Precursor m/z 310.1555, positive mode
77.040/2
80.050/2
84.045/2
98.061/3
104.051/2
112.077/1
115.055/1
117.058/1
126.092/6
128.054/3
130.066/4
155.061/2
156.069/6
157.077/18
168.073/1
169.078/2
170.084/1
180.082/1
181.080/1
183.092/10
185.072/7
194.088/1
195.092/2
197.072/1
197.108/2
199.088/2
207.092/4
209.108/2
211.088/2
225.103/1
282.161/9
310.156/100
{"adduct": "[M+H]+", "formula": "C18H19N3O2", "precursor_ion": "C18H20N3O2+", "fragments": "282.161 C17H20N3O+; 185.072 C11H9N2O+; 157.077 C10H9N2+", "neutral_losses": "CO (carbon monoxide) to 282.161", "smiles": "O=C(c1cnnc(-c2ccccc2)c1)N1CCCOCC12CC2", "instrument": "Bruker timsTOF Pro 2", "collision_energy": "20/40/60 eV combined", "ccs": "173.5"}
